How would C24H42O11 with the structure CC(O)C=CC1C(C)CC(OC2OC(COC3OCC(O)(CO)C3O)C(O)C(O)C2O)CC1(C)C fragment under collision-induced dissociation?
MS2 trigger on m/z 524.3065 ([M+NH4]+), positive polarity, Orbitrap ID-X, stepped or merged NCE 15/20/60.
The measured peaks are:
peak_mz: [295.104, 195.175, 177.164, 133.050, 121.101, 115.039, 85.028, 69.033]
rel: [29, 63, 100, 57, 29, 47, 29, 37]
ion: ["C11H19O9+", "C13H23O+", "C13H21+", "C5H9O4+", "C9H13+", "C5H7O3+", "C4H5O2+", "C4H5O+"]
